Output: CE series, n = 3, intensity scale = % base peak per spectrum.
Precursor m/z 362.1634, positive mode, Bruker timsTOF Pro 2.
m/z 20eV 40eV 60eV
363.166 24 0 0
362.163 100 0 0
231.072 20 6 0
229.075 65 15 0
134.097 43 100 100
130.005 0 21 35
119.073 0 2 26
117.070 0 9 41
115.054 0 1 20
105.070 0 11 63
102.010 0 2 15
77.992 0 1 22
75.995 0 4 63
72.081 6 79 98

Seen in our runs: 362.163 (C19H25ClN3O2+) tops the low-energy scan, 134.097 (C9H12N+) tops the high-energy scan.
Ion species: [M+H]+. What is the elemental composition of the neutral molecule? C19H24ClN3O2. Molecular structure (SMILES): Cc1noc(Cl)c1CC(=O)NCC(C)(C)N1CCc2ccccc2C1. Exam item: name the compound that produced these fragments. 2-(5-chloro-3-methyl-1,2-oxazol-4-yl)-N-[2-methyl-2-(1,2,3,4-tetrahydroisoquinolin-2-yl)propyl]acetamide.
